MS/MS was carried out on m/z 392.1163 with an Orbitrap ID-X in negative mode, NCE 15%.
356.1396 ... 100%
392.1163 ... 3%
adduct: [M+Cl]-
formula: C14H23N5O4S
fragments: 356.1396 C14H22N5O4S-
neutral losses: ClH (hydrogen chloride) to 356.1396
smiles: Cn1c(N2CCC(NS(=O)(=O)N3CCCC3)C2)cc(=O)n(C)c1=O
